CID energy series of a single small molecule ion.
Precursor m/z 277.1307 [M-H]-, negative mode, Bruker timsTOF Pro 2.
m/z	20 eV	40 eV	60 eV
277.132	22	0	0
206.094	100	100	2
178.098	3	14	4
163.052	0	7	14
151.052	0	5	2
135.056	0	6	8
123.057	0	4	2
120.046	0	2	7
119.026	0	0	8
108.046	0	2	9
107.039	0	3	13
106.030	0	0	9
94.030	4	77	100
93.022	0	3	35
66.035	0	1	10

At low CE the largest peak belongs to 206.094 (C10H12N3O2-); by high CE, 94.030 (C5H4NO-) is largest.
Fragment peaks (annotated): 206.094 C10H12N3O2-, 178.098 C9H12N3O-, 163.052 C8H7N2O2-, 94.030 C5H4NO-. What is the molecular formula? C13H18N4O3. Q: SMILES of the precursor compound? CCNC(=O)N1CCN(C(=O)c2cc[nH]c(=O)c2)CC1.
